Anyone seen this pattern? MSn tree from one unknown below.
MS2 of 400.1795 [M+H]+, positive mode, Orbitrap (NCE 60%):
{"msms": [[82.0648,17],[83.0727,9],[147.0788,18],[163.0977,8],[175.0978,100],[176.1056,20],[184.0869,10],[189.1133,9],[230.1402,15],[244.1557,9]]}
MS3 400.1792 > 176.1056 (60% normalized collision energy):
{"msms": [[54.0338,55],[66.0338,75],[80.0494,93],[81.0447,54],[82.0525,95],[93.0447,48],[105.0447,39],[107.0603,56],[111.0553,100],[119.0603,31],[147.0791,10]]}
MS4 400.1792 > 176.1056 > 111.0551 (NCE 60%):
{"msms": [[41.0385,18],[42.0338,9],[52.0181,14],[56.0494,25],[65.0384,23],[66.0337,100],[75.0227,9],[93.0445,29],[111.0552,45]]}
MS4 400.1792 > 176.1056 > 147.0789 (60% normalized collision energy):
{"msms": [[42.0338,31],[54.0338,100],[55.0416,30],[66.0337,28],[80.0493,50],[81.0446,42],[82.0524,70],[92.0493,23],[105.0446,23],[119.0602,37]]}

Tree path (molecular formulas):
C20H26N5O2S+ -(C11H14NO2S)-> C9H12N4+ -(CH3N)-> C8H9N3+
Formula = C20H25N5O2S
Smiles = Cc1cc(N2CCC(N(C)S(=O)(=O)Cc3ccccc3)C2)n2nc(C)cc2n1
Name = N-(1-{2,5-dimethylpyrazolo[1,5-a]pyrimidin-7-yl}pyrrolidin-3-yl)-N-methyl-1-phenylmethanesulfonamide
